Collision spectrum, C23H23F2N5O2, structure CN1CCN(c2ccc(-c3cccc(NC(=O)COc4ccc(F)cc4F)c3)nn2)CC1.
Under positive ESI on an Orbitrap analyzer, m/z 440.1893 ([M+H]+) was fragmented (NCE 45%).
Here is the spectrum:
- +++ over 30%: 253.108, 310.166
- ++ 5 to 30%: 84.081, 97.076, 269.163, 279.124, 383.131, 440.188
